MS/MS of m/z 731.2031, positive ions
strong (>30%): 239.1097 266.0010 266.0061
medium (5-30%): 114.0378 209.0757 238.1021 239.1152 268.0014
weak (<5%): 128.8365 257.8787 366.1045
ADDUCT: [2M+H]+
FORMULA: C17H20ClN3O2S
FRAGMENTS: 114.0378 C5H8NS+
RDBE: 9
SMILES: Cc1nc(COc2ccc(Cl)cc2)sc1C(=O)N1CCC(CN)C1
NAME: 1-(1-{2-[(4-chlorophenoxy)methyl]-4-methyl-1,3-thiazole-5-carbonyl}pyrrolidin-3-yl)methanamine
INSTRUMENT: Bruker timsTOF Pro 2
COLLISION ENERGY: 60 eV
CCS: 255.9
